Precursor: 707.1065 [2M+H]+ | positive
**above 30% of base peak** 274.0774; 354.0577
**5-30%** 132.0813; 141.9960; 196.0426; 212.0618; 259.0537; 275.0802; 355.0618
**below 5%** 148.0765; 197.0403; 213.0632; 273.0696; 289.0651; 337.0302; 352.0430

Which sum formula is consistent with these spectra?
C14H15N3O4S2
Structure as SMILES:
CC1Cc2cc(S(N)(=O)=O)ccc2N1Cc1csc([N+](=O)[O-])c1
MS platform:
Bruker timsTOF Pro 2
Energy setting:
20/40/60 eV combined
CCS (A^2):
239.8
